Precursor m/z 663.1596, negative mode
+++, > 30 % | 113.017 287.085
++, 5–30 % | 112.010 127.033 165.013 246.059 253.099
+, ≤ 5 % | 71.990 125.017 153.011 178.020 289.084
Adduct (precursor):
[2M-H]-
Formula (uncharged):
C16H16N2O4S
Inferred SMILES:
COc1ccccc1C1CC1C(=O)NCc1nc(C(=O)O)cs1
Chemical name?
2-({[2-(2-methoxyphenyl)cyclopropyl]formamido}methyl)-1,3-thiazole-4-carboxylic acid
Which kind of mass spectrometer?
Bruker timsTOF Pro 2
Energy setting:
60 eV
Collision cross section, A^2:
243.2
